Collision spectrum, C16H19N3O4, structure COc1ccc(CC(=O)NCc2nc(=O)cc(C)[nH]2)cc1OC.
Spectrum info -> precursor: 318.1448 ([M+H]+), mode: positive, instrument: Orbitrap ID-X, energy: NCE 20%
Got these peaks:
140.082 100 C6H10N3O+
151.075 17 C9H11O2+
300.134 12 C16H18N3O3+
318.145 63 C16H20N3O4+
